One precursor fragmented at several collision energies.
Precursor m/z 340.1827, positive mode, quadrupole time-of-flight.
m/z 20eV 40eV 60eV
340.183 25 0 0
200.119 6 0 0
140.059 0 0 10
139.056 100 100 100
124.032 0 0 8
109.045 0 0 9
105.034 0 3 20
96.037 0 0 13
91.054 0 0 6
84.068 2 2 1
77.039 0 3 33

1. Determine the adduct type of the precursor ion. [M+H]+
2. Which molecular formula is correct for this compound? C20H22FN3O
3. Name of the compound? 2-({4-[(3-fluoro-4-methoxyphenyl)methyl]piperazin-1-yl}methyl)benzonitrile
4. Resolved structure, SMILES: COc1ccc(CN2CCN(Cc3ccccc3C#N)CC2)cc1F
